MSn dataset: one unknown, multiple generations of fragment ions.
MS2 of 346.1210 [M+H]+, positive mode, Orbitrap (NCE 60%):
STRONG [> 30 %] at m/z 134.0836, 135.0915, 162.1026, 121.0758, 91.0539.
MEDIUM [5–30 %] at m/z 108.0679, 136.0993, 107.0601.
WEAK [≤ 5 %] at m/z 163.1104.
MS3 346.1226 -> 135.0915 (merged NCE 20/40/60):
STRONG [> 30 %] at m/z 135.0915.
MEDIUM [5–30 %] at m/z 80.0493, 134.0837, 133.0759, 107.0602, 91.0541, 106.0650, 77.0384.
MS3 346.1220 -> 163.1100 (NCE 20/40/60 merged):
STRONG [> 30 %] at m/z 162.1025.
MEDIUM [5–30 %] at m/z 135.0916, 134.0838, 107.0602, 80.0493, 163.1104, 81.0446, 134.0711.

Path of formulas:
C17H20N3O3S+ -(C9H9NO3S)-> C8H11N2+
C17H20N3O3S+ -(C8H7O3S)-> C9H13N3+
Which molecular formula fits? C17H19N3O3S. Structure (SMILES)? CC(=O)c1ccc(S(=O)(=O)N2CCn3nc(C4CC4)cc3C2)cc1.
